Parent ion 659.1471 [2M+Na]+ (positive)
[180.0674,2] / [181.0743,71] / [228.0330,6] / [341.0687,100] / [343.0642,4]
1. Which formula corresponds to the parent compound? C14H14N4O3S
2. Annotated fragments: 181.0743 C10H10N2Na+
3. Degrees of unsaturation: 10
4. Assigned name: 5-methyl-3-({[1-(2-methylphenyl)-1H-imidazol-2-yl]sulfonyl}methyl)-1,2,4-oxadiazole
5. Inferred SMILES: Cc1nc(CS(=O)(=O)c2nccn2-c2ccccc2C)no1
6. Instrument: Bruker timsTOF Pro 2
7. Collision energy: 60 eV
8. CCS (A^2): 240.1
